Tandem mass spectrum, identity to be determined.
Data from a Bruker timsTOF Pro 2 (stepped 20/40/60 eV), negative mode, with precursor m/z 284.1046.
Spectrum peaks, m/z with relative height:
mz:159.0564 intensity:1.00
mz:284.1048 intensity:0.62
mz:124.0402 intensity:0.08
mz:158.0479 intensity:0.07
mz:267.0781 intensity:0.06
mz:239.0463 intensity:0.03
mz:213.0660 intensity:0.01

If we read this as [M-H]-, the neutral should be 284.1046 + 1.0073 = 285.1119 Da.
29 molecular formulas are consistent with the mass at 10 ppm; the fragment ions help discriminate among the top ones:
C15H15N3O3 +1.9 ppm, 100%
C11H19F3NO2P +4.7 ppm, 100%
C9H16N7O2P +5.5 ppm, 100%
C8H12FN9O2 +7.3 ppm, 100%
Fragment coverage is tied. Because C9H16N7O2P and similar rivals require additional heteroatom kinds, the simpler C15H15N3O3 is chosen (+1.9 ppm; RDBE 10).
Subformula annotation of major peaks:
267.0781 C15H11N2O3-, loss of ammonia (H3N)
159.0564 C9H7N2O-, loss of C6H7NO2
158.0479 C9H6N2O-, loss of C6H8NO2
124.0402 C6H6NO2-, loss of C9H8N2O
Substructures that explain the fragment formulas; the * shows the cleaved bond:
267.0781 *C(=O)C1CCC1C(=O)Nc1cc(-c2ccccc2)on1
159.0564 *Nc1cc(-c2ccccc2)on1
158.0479 *Nc1cc(-c2ccccc2)on1
124.0402 *C(=O)C1CCC1C(N)=O
Name: N1-(5-phenyl-1,2-oxazol-3-yl)cyclobutane-1,2-dicarboxamide; Formula: C15H15N3O3; SMILES: NC(=O)C1CCC1C(=O)Nc1cc(-c2ccccc2)on1
